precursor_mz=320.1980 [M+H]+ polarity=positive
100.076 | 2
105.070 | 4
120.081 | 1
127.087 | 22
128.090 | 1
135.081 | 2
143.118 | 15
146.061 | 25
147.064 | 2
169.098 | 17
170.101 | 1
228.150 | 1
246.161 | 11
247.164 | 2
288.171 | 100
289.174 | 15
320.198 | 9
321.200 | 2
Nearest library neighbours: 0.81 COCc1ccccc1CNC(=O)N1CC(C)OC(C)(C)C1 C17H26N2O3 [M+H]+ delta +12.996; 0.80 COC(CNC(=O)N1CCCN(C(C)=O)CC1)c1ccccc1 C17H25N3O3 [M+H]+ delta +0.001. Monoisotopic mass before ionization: 319.1896. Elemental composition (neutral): C17H25N3O3. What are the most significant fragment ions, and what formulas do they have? 288.171 C16H22N3O2+, 146.061 C9H8NO+, 127.087 C6H11N2O+. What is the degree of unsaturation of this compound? 7. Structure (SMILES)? c1(COC)ccccc1CNC(=O)N1CCCN(C(C)=O)CC1. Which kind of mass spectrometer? Bruker timsTOF Pro 2. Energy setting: 20 eV.
